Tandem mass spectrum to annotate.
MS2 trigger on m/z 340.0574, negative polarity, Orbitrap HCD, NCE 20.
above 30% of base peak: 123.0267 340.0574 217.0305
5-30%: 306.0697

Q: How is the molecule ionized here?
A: [M-H]-
Q: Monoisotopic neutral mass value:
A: 341.0657
Q: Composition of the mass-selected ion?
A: C17H14N3OS2-
Q: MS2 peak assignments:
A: 217.0305 C10H7N3OS-, 123.0267 C7H7S-
Q: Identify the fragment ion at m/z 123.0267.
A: C7H7S-
Q: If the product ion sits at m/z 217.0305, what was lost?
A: C7H7S
Q: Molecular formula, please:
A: C17H15N3OS2
Q: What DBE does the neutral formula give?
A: 12
Q: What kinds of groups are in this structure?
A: amide, thioether, benzene ring
Q: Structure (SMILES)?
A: Cc1ccc(SCc2nnc(NC(=O)c3ccccc3)s2)cc1
Q: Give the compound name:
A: N-(5-{[(4-methylphenyl)sulfanyl]methyl}-1,3,4-thiadiazol-2-yl)benzamide
